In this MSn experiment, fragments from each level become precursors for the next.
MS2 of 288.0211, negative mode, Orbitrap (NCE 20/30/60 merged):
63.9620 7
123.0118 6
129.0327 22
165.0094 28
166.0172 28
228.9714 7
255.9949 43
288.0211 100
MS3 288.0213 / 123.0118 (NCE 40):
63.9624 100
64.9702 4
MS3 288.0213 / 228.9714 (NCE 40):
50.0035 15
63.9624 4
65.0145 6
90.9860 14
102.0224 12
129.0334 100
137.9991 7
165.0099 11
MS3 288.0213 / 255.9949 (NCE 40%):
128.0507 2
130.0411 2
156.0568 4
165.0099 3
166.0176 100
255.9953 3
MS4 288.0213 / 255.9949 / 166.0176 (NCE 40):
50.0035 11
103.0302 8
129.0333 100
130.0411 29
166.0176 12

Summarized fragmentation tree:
C10H11ClN3O3S-, minus C7H4ClN3 gives C3H7O3S-
C10H11ClN3O3S-, minus CH4O gives C9H7ClN3O2S-, minus C2H2O2S gives C7H5ClN3-
1. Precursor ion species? [M-H]-
2. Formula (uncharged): C10H12ClN3O3S
3. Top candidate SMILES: COCCS(=O)(=O)Nc1ccc2[nH]ncc2c1Cl
4. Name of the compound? N-(4-chloro-1H-indazol-5-yl)-2-methoxyethane-1-sulfonamide
